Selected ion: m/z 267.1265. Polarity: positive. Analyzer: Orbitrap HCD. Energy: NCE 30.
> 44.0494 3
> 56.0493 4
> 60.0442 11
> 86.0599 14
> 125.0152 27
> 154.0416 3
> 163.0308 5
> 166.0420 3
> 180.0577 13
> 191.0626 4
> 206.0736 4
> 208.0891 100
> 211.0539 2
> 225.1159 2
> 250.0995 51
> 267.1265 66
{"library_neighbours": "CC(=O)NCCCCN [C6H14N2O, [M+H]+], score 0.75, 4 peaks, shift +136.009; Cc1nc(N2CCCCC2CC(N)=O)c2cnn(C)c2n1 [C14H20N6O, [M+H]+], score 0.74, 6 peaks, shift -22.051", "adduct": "[M+H]+", "neutral_mass": "266.1186", "candidate_formulas": "C11H22O5S (+1.6 ppm), C14H19ClN2O (+2.4 ppm), C12H24ClO2P (-3.8 ppm), C13H24Cl2O (-4.5 ppm); 10 CHNOPSFCl formulas within 5 ppm", "formula": "C14H19ClN2O", "fragments": "250.0995 C14H17ClNO+, 208.0891 C12H15ClN+, 180.0577 C10H11ClN+, 163.0308 C10H8Cl+, 125.0152 C7H6Cl+, 86.0599 C4H8NO+, 60.0442 C2H6NO+, 56.0493 C3H6N+", "smiles": "CC(=O)NC1CCNC(Cc2ccc(Cl)cc2)C1"}
